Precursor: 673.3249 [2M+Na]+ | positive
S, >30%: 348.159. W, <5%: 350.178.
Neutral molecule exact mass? 325.1678. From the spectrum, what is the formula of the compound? C20H23NO3. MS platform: Bruker timsTOF Pro 2. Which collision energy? 40 eV. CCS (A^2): 250.5.
